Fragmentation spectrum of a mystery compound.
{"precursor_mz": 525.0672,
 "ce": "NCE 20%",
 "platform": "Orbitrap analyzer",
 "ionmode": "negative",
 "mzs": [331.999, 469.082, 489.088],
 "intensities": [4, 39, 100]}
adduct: [M+Cl]-
formula: C23H21Cl2FN4O3
smiles: C=CC(=O)N1CCC(Oc2cc3c(Nc4ccc(Cl)c(Cl)c4F)ncnc3cc2OC)CC1
name: Poziotinib
